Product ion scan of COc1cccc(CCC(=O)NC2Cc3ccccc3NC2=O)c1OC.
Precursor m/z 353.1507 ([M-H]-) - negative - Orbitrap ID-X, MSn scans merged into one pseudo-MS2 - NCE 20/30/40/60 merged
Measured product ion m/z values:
mz:106.066 y:310 ann:C7H8N-; mz:116.050 y:52 ann:C8H6N-; mz:143.061 y:38 ann:C9H7N2-; mz:144.045 y:74 ann:C9H6NO-; mz:161.071 y:999 ann:C9H9N2O-; mz:353.148 y:71 ann:C20H21N2O4-
